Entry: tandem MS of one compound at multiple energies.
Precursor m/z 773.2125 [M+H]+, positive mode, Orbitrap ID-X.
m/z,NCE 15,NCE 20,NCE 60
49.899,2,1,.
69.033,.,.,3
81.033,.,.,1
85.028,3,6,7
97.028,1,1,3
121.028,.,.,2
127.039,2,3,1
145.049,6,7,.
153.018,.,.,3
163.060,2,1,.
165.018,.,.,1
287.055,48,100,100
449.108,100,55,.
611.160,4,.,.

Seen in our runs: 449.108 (C21H21O11+) tops the low-energy scan, 287.055 (C15H11O6+) tops the high-energy scan.
Q: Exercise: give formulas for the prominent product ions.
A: 449.108 C21H21O11+; 287.055 C15H11O6+
Q: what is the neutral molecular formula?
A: C33H40O21
Q: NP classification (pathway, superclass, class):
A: Shikimates and Phenylpropanoids; Flavonoids; Flavonols
Q: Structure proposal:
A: O=c1c(OC2OC(CO)C(O)C(O)C2OC2OC(CO)C(O)C(O)C2O)c(-c2ccc(O)cc2)oc2cc(OC3OC(CO)C(O)C(O)C3O)cc(O)c12
Q: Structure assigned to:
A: Kaempferol 3-sophoroside-7-glucoside
